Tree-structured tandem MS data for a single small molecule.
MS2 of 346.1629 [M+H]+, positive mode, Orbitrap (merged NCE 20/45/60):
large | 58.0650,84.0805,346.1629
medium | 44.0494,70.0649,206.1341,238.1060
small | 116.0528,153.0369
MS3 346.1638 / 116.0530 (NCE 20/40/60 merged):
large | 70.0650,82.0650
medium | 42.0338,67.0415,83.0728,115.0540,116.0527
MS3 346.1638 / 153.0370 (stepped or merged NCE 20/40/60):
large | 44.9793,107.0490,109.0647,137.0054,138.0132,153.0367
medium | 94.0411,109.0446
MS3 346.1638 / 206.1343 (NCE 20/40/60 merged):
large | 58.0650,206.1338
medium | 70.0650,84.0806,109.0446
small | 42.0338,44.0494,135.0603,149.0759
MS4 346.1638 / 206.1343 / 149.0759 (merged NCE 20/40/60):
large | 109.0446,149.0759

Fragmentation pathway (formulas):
C20H25FNOS+, minus C15H15FO gives C5H10NS+
C20H25FNOS+, minus C12H16FN gives C8H9OS+
C20H25FNOS+, minus C7H8OS gives C13H17FN+, minus C3H7N gives C10H10F+
Best-fit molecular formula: C20H24FNOS. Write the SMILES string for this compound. COc1ccc(SCC2CN(C)CCC2c2ccc(F)cc2)cc1. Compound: 4-({[4-(4-fluorophenyl)-1-methyl-3-piperidinyl]methyl}sulfanyl)phenyl methyl ether.
